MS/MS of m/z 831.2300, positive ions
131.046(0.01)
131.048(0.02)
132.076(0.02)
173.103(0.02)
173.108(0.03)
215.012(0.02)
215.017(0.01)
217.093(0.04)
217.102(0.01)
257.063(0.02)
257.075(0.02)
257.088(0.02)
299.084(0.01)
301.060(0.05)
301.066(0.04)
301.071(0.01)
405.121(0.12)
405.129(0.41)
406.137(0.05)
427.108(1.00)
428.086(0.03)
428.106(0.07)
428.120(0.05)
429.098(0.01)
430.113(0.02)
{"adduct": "[2M+Na]+", "formula": "C23H20N2O3S", "rdbe": "15", "smiles": "c1ccccc1C1CC(=O)NCCN1C(=O)c1cc2c(s1)-c1ccccc1OC2", "instrument": "Bruker timsTOF Pro 2", "collision_energy": "40 eV", "ccs": "275.9"}
